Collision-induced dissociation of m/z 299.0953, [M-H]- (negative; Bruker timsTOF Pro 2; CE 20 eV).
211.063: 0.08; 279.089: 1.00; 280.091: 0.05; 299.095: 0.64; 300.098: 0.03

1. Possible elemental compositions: C15H13FN4O2 (+1.1 ppm), C10H14ClFN8 (+3.9 ppm), C18H20S2 (+6.4 ppm), C8H18F2N6S2 (+7.8 ppm), C17H16O5 (+9.3 ppm); 40 CHNOPSFCl formulas within 10 ppm
2. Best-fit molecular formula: C15H13FN4O2
3. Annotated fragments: 279.089 C15H11N4O2-, 211.063 C11H7N4O-
4. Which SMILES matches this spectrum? O=C(Nc1ccncc1F)c1ccnc(NC(=O)C2CC2)c1
5. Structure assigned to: 2-cyclopropaneamido-N-(3-fluoropyridin-4-yl)pyridine-4-carboxamide
